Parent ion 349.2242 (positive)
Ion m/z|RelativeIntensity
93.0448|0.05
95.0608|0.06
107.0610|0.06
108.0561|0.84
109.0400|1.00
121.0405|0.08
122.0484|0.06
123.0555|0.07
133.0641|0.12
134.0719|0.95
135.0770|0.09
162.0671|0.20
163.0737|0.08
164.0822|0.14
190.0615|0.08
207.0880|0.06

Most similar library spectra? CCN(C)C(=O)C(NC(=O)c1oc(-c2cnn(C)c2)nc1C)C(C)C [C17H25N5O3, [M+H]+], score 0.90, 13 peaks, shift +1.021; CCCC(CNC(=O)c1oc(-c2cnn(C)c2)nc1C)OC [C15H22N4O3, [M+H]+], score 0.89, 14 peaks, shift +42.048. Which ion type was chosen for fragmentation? [M+H]+. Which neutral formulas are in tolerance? C15H29FN4O4 (-1.0 ppm), C18H28N4O3 (+2.2 ppm), C13H29ClN8O (+4.7 ppm); 22 CHNOPSFCl formulas within 10 ppm. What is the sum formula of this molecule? C18H28N4O3. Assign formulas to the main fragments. 190.0615 C9H8N3O2+; 164.0822 C8H10N3O+; 162.0671 C8H8N3O+; 134.0719 C7H8N3+; 109.0400 C5H5N2O+. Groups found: amide; alcohol; pyrazole. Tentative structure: CCC(O)(CC)C(C)(C)CNC(=O)c1oc(-c2cnn(C)c2)nc1C. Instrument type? Bruker timsTOF Pro 2. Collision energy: 60 eV. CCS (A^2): 192.7.
